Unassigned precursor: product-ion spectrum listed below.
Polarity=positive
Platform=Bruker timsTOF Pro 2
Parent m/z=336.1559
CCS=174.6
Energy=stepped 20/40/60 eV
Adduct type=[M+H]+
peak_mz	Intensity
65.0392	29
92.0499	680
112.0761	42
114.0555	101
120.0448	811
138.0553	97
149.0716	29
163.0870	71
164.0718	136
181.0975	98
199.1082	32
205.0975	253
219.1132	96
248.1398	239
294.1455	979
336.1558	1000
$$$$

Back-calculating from [M+H]+, 336.1559 - 1.0073 yields a neutral mass of 335.1486 Da.
Even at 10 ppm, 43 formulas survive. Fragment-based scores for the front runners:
C16H21N3O5 +1.5 ppm, 100%
C17H17N7O -2.5 ppm, 87%
C10H22N7O4P +4.6 ppm, 100%
Parsimony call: C16H21N3O5 (+1.5 ppm, RDBE 8) beats C10H22N7O4P, which covers the fragments equally but needs more heteroatom kinds.
Subformula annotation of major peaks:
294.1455 C14H20N3O4+, loss of ketene (C2H2O)
248.1398 C13H18N3O2+, loss of C3H4O3
205.0975 C11H13N2O2+, loss of C5H9NO3
164.0718 C9H10NO2+, loss of C7H12N2O3
120.0448 C7H6NO+, loss of C9H16N2O4
114.0555 C5H8NO2+, loss of C11H14N2O3
92.0499 C6H6N+, loss of C10H16N2O5
Fragment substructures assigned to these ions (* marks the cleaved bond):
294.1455 *N(CC(=O)O)CC1CN(C(=O)c2cncc(C)c2)CCO1
248.1398 *CN(*)CC1CN(C(=O)c2cncc(C)c2)CCO1
205.0975 *C1CN(C(=O)c2cncc(C)c2)CCO1
120.0448 *C(=O)c1cncc(C)c1
The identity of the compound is CC(=O)N(CC(=O)O)CC1CN(C(=O)c2cncc(C)c2)CCO1, formula C16H21N3O5.
